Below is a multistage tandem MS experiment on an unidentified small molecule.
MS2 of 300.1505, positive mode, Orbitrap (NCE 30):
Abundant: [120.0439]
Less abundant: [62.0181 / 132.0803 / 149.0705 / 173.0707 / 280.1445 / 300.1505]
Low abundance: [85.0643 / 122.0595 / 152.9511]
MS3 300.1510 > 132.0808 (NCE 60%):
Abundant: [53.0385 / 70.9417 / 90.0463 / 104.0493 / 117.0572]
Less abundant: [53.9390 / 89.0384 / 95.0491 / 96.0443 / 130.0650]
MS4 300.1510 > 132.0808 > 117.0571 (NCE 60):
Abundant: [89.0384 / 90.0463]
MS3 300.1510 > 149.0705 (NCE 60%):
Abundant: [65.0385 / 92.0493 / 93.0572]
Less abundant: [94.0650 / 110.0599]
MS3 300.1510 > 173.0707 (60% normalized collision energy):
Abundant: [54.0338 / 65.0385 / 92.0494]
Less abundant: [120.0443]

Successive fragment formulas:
C17H19FN3O+ -(C8H9FN2O)-> C9H10N+ -(CH3)-> C8H7N+
C17H19FN3O+ -(C9H10FN)-> C8H9N2O+
C17H19FN3O+ -(C7H10FN)-> C10H9N2O+
State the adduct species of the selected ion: [M+H]+
Q: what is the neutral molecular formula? C17H18FN3O
Compound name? 5-[4-fluoro-4-(pyridin-3-yl)piperidine-1-carbonyl]-2-methylpyridine
Putative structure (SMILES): Cc1ccc(C(=O)N2CCC(F)(c3cccnc3)CC2)cn1
